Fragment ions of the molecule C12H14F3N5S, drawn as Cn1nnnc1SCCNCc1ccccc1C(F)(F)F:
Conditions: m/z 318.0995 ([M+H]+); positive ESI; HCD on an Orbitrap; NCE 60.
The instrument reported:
75.013:43[C2H5NS+] 97.010:30 109.044:41[C7H6F+] 116.049:33[C8H6N+] 121.039:108 136.055:125[C8H7FN+] 141.051:42[C8H7F2+] 159.041:999[C8H6F3+] 168.061:190[C9H8F2N+] 173.045:28 182.077:56[C10H10F2N+]
